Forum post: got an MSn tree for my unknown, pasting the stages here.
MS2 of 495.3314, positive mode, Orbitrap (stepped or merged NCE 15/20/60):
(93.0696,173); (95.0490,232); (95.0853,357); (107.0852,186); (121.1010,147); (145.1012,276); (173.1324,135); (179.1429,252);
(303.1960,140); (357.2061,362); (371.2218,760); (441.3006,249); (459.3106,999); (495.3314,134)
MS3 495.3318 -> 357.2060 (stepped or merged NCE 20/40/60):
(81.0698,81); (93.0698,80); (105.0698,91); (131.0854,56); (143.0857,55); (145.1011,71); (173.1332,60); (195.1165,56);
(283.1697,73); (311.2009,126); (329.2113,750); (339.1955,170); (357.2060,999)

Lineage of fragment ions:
C28H47O7+ -(C6H18O3)-> C22H29O4+
Adduct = [M+H]+
Formula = C28H46O7
Class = Bile acids, alcohols and derivatives
Np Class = Terpenoids > Steroids
Smiles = OC(CC(C)C(C)(C)O)C(C)(O)C1CCC2(O)C3=CC(=O)C4CC(O)C(O)CC4(C)C3CCC12C
Name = Makisteron-A
Reported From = Taxus cuspidata, Rhaponticum carthamoides, Tinospora hainanensis and 10 more
